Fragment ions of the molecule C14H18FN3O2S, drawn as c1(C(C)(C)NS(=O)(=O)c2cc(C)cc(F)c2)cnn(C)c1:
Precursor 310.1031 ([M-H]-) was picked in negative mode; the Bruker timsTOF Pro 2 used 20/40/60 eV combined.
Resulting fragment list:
79.982  3
81.046  3
104.051  3
109.046  12
123.062  7
124.057  29
125.041  2
173.008  12
188.019  56
228.050  3
310.103  100
